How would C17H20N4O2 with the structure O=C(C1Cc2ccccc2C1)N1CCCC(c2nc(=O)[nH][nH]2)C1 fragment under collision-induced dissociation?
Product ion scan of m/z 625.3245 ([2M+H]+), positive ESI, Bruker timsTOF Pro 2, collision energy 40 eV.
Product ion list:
strong (>30%): 313.166
medium (5-30%): 117.071 169.108
